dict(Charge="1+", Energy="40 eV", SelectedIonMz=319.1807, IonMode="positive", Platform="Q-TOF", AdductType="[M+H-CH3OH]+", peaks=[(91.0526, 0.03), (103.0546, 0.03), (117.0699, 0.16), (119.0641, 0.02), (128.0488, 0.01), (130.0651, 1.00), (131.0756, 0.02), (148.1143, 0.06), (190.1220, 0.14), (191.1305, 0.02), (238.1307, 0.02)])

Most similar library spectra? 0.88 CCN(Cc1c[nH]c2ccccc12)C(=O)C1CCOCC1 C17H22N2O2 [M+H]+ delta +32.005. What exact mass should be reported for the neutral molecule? 350.1994. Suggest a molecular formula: C22H26N2O2. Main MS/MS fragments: 190.1220 C12H16NO+, 130.0651 C9H8N+, 117.0699 C9H9+. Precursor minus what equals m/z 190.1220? C9H7N. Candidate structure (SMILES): COCC(Cc1ccccc1)N(C)C(=O)CCc1c[nH]c2ccccc12.
